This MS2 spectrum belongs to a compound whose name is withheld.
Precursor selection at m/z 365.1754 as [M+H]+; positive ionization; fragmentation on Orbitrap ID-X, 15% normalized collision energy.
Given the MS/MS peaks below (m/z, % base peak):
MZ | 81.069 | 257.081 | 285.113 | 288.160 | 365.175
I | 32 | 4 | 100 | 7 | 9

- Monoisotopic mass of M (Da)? 364.1675
- Interpreted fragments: 285.113 C17H17O4+, 257.081 C15H13O4+, 81.069 C6H9+
- m/z 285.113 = C17H17O4+
- What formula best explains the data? C23H24O4
- Candidate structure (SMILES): C1(C)(C)C2CCC3(C)Oc4cc(O)c(C(=O)c5ccccc5)c(O)c4C1C23
- Exam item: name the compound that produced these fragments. Clusiacyclol A
